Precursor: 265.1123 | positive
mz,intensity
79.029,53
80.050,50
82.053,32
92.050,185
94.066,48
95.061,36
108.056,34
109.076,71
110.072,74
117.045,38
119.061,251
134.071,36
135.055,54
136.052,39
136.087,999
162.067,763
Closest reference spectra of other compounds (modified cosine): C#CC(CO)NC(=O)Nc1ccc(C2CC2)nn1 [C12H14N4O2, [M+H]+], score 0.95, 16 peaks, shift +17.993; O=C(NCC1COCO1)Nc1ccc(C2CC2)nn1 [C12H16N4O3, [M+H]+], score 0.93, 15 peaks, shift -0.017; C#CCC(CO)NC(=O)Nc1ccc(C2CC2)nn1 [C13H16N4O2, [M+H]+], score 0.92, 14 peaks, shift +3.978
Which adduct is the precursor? [M+H]+
Molecular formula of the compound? C12H16N4OS
Annotate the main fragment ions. 162.067 C8H8N3O+; 136.087 C7H10N3+; 119.061 C7H7N2+; 80.050 C5H6N+; 79.029 C4H3N2+
Identify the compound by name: 1-(6-cyclopropylpyridazin-3-yl)-3-[(thietan-3-yl)methyl]urea
Write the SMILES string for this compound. N(C(=O)NCC1CSC1)c1ccc(C2CC2)nn1
Instrument: Bruker timsTOF Pro 2
CE: 40 eV
CCS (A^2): 164.9
